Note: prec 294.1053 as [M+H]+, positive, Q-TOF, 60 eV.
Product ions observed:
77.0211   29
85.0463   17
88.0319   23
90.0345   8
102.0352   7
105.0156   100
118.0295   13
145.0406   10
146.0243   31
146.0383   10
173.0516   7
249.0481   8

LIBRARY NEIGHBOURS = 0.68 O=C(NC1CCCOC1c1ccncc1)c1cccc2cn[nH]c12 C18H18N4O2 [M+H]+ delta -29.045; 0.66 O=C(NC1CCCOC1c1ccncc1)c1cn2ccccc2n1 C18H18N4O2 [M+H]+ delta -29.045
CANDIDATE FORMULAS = C14H13F2N3O2 (+1.5 ppm), C8H16ClN7O3 (-7.8 ppm), C7H18F2N3O5P (+9.6 ppm); 35 CHNOPSFCl formulas within 10 ppm
FORMULA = C14H13F2N3O2
SMILES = NC(=O)c1ccc(-c2noc(C3(C(F)F)CCC3)n2)cc1
NAME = 4-{5-[1-(difluoromethyl)cyclobutyl]-1,2,4-oxadiazol-3-yl}benzamide
